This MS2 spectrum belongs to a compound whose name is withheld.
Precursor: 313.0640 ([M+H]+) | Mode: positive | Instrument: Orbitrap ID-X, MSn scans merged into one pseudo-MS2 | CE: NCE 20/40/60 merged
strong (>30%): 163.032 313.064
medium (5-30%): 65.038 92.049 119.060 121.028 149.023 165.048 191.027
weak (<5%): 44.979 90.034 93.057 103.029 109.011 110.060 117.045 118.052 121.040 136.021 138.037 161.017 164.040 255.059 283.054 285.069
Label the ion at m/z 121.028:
C7H5O2+
Which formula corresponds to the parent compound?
C16H12N2O3S
Equivalents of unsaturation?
12
Which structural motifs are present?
ketone, benzene ring, pyridine, thiophene
Structure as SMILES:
Cc1ccc2c(N)c(C(=O)c3ccc4c(c3)OCO4)sc2n1
